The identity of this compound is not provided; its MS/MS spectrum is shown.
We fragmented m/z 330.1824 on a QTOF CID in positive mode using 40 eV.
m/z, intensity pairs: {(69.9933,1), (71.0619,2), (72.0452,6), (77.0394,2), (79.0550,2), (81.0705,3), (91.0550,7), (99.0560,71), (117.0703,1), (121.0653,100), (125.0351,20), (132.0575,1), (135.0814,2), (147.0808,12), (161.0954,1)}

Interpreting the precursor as [M+H]+ gives M = 330.1824 - 1.0073, i.e. 329.1751 Da.
Against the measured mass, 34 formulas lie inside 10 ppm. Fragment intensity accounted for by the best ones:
C15H24FN3O4 +0.1 ppm, 100%
C11H23N9OS +1.5 ppm, 100%
C18H23N3O3 +3.6 ppm, 100%
Fragment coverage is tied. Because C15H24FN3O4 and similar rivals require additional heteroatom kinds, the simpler C18H23N3O3 is chosen (+3.6 ppm; RDBE 9).
With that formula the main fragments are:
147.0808 C10H11O+, loss of C8H13N3O2
125.0351 C5H5N2O2+, loss of C13H19NO
121.0653 C8H9O+, loss of C10H15N3O2
99.0560 C4H7N2O+, loss of C14H17NO2
91.0550 C7H7+, loss of C11H17N3O3; benzyl/tropylium
Candidate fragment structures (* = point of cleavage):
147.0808 *CCC(*)c1ccc(OC)cc1
125.0351 *C(=O)Nc1cc(C)on1
121.0653 *C(*)c1ccc(OC)cc1
99.0560 *Nc1cc(C)on1
Best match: COc1ccc(C2CCCCCN2C(=O)Nc2cc(C)on2)cc1 [C18H23N3O3]
